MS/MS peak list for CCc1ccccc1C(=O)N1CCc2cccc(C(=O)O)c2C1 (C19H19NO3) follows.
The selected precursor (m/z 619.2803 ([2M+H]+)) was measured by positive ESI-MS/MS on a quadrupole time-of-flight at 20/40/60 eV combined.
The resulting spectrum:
93.0341 | 4; 116.0127 | 4; 133.0657 | 26; 144.0467 | 27; 169.1023 | 27; 296.1261 | 36; 310.1443 | 100
